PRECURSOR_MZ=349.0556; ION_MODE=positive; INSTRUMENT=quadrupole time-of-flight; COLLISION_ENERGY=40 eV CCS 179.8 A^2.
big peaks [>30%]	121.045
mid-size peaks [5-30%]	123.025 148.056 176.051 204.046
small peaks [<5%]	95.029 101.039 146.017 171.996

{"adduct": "[M+H]+", "formula": "C17H11ClF2N2O2", "smiles": "O=C(Cc1coc(-c2ccc(F)cc2)n1)Nc1cc(F)ccc1Cl"}
